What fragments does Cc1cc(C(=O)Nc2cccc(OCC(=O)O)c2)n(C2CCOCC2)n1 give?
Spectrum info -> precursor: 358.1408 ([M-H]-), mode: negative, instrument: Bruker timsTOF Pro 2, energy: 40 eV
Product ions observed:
[
Mz:300.137 height:100 id:C16H18N3O3-
Mz:134.025 height:45 id:C7H4NO2-
Mz:216.078 height:18 id:C11H10N3O2-
Mz:81.046 height:7 id:C4H5N2-
Mz:108.046 height:3 id:C6H6NO-
Mz:259.109 height:2
Mz:173.072 height:2 id:C10H9N2O-
]
